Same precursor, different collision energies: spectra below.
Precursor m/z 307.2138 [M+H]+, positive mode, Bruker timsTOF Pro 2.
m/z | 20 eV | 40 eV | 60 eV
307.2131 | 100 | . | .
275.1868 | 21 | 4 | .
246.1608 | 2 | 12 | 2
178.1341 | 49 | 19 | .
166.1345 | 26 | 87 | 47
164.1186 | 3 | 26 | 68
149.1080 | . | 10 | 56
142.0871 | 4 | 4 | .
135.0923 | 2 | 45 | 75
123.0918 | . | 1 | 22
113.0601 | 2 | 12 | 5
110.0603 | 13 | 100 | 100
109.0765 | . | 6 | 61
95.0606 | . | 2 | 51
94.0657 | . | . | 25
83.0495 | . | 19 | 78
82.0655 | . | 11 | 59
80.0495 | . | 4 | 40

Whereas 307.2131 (C16H27N4O2+) is the most intense fragment under gentle conditions, 110.0603 (C6H8NO+) prevails under harsh ones.
fragments: 275.1868 C15H23N4O+, 246.1608 C14H20N3O+, 178.1341 C10H16N3+, 166.1345 C9H16N3+, 164.1186 C9H14N3+, 149.1080 C9H13N2+, 135.0923 C8H11N2+, 123.0918 C7H11N2+
formula: C16H26N4O2
smiles: c1(C)cc(C2CCN(C(=O)C3(COC)CCNC3)CC2)[nH]n1
